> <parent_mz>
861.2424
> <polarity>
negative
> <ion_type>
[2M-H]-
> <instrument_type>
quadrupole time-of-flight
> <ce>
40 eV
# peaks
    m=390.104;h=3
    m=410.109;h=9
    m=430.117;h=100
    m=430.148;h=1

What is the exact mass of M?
431.1239
What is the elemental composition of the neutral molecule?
C17H20F3N5O3S
